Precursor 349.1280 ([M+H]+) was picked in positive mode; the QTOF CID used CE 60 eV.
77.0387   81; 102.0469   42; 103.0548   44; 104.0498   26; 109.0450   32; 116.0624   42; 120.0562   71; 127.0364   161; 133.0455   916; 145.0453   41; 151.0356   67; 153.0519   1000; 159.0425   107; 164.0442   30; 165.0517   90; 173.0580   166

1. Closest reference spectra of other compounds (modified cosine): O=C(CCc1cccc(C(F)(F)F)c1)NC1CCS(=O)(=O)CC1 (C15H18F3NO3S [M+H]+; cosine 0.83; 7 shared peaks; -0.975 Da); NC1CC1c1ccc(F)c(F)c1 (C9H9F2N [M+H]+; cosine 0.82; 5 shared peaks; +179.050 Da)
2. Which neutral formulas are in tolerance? C17H15F3N4O (+2.7 ppm), C14H22ClFN4OS (+5.8 ppm), C11H25O10P (+6.3 ppm), C14H21F5O2S (+7.1 ppm), C12H18F2N6O2S (+7.8 ppm); 88 CHNOPSFCl formulas within 10 ppm
3. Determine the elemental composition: C17H15F3N4O
4. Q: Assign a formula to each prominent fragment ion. 173.0580 C9H8F3+; 159.0425 C8H6F3+; 77.0387 C6H5+
5. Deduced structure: O=C(Cn1nnc2ccccc21)NCCc1ccc(C(F)(F)F)cc1
